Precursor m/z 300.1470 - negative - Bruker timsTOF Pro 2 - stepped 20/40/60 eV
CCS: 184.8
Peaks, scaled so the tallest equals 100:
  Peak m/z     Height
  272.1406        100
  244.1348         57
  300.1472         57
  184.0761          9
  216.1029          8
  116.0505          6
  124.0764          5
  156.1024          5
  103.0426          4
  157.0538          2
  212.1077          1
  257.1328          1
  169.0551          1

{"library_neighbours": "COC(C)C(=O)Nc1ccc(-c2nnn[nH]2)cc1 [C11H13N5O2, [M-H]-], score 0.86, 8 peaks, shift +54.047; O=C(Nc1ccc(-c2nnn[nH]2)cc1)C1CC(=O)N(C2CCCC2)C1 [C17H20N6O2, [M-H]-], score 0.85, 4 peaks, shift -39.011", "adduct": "[M-H]-", "formula": "C15H19N5O2", "smiles": "COCCC1(C(=O)Nc2ccc(-c3nnn[nH]3)cc2)CCC1"}
